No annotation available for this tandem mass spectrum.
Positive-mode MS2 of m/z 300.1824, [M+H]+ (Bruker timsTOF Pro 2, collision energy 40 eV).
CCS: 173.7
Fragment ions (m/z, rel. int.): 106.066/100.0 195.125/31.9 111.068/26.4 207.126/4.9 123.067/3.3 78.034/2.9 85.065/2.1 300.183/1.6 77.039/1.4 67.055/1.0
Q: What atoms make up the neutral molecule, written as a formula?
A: C16H21N5O
Q: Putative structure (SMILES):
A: c1cncc(CCNc2nccc(NC3CCCOC3)n2)c1
